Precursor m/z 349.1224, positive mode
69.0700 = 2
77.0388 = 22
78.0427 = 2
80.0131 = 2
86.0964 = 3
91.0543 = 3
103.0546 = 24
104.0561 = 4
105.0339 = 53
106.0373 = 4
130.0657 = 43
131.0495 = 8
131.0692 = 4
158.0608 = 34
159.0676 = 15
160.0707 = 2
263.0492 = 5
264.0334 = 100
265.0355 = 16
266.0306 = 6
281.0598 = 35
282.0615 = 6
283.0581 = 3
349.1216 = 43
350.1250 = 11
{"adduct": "[M+H]+", "formula": "C17H20N2O4S", "fragments": "281.0598 C12H13N2O4S+; 264.0334 C12H10NO4S+; 130.0657 C9H8N+", "rdbe": "9", "smiles": "O=C(CS(=O)(=O)Cc1cc(-c2ccccc2)on1)NC1CCCC1", "instrument": "Bruker timsTOF Pro 2", "collision_energy": "stepped 20/40/60 eV", "ccs": "184.6"}
